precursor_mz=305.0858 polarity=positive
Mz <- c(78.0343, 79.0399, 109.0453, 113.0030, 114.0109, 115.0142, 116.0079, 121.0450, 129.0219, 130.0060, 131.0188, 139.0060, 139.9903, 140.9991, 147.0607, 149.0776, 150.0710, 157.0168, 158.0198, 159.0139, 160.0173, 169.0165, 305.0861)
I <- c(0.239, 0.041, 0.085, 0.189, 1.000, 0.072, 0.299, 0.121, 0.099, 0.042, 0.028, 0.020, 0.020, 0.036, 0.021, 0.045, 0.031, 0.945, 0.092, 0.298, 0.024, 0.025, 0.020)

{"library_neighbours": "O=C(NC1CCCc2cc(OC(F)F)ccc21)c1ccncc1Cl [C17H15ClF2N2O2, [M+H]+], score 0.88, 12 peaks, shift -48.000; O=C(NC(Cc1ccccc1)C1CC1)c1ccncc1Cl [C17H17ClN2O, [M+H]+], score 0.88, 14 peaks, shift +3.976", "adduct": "[M+H]+", "neutral_mass": "304.0779", "formula": "C16H14ClFN2O", "precursor_ion": "C16H15ClFN2O+", "fragments": "157.0168 C6H6ClN2O+, 129.0219 C5H6ClN2+, 121.0450 C8H6F+, 114.0109 C5H5ClN+, 78.0343 C5H4N+", "smiles": "O=C(NCC1(c2ccc(F)cc2)CC1)c1ccncc1Cl", "instrument": "Bruker timsTOF Pro 2", "collision_energy": "40 eV", "ccs": "173.3"}
